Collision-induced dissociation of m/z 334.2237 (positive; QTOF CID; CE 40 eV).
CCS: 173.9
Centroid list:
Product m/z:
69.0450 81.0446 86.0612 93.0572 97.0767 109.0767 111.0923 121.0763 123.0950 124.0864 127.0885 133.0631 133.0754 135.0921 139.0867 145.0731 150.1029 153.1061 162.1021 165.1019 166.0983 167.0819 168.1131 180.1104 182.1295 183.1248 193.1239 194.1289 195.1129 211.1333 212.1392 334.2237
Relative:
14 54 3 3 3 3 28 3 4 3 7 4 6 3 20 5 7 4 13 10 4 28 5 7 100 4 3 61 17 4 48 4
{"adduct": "[M+H]+", "neutral_mass": "333.2165", "precursor_ion": "C17H28N5O2+", "fragments": "212.1392 C10H18N3O2+; 194.1289 C10H16N3O+; 182.1295 C9H16N3O+; 167.0819 C8H11N2O2+; 81.0446 C4H5N2+", "formula": "C17H27N5O2", "rdbe": "7", "groups": "methoxy, secondary amine, imidazole, pyrazole", "smiles": "COCCn1cc(C2OCCC2NCc2cncn2C(C)C)cn1"}
